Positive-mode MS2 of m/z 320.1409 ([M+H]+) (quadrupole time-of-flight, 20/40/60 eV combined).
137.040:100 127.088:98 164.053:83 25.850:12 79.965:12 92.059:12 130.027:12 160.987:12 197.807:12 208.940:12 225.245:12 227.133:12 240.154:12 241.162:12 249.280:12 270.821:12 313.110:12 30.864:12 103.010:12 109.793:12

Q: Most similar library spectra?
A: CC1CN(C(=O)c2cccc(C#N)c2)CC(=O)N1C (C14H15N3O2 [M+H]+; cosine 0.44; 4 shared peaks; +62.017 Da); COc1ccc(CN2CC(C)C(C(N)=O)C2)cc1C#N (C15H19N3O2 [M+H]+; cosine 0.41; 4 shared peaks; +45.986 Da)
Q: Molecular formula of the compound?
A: C16H18FN3O3
Q: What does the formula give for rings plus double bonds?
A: 9
Q: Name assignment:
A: 1-ethyl-4-(7-fluoro-4-methoxy-1H-indole-2-carbonyl)piperazin-2-one
Q: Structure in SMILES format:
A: CCN1CCN(C(=O)c2cc3c(OC)ccc(F)c3[nH]2)CC1=O
